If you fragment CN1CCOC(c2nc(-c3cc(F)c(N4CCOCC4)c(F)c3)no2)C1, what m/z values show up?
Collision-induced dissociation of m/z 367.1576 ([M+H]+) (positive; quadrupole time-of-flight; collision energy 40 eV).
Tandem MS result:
abundant (over 30%): [100.0762]
less abundant (5 to 30%): [72.0816 70.0660]
